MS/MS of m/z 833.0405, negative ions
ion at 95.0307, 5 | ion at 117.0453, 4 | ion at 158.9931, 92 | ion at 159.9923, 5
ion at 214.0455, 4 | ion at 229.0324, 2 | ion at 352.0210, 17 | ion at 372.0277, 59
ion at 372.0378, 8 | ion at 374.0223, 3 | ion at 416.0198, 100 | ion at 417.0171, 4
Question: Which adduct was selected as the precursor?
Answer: [2M-H]-
Question: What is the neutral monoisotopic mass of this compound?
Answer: 417.0253
Question: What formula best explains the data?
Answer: C18H12FN3O4S2
Question: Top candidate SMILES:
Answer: O=C(O)c1cc(S(=O)(=O)Nc2ccc(-c3cn4ccsc4n3)cc2)ccc1F
Question: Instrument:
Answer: Bruker timsTOF Pro 2
Question: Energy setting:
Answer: 20/40/60 eV combined
Question: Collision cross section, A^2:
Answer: 260.2
